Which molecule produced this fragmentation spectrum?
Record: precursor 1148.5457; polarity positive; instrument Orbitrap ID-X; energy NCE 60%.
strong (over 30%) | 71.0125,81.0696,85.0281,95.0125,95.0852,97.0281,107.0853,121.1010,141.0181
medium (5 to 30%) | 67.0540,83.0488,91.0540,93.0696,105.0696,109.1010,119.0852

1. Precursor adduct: [M+NH4]+
2. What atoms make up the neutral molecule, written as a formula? C54H82O25
3. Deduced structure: OC(=O)C1OC(OC2C(OC3C(OC4CCC5(C)C(CCC6(C)C5CC=C5C7CC(C)(C(=O)O)CCC7(C)CCC56C)C4(C)C)OC(C(=O)O)C(O)C3O)OC(C(=O)O)C(O)C2O)C(OC2OC(C)C(O)C(O)C2O)C(O)C1O
